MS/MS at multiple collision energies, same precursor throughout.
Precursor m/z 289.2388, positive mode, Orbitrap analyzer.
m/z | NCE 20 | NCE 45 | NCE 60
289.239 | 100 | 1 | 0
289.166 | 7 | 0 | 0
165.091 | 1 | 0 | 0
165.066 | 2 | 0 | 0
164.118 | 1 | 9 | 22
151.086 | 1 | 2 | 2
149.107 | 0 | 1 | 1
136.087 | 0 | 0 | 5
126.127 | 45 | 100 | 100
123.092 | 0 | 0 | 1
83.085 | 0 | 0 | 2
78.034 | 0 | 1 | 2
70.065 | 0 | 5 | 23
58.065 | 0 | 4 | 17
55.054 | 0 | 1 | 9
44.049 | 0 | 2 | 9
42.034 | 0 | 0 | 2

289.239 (C17H29N4+) is most intense at low collision energy but is overtaken by 126.127 (C8H16N+) at high collision energy.
Q: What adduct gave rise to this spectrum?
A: [M+H]+
Q: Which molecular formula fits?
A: C17H28N4
Q: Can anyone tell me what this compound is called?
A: 2-methyl-N-[1-(1-methylpiperidin-4-yl)ethyl]-5,6,7,8-tetrahydroquinazolin-4-amine
Q: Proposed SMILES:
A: Cc1nc2c(c(NC(C)C3CCN(C)CC3)n1)CCCC2
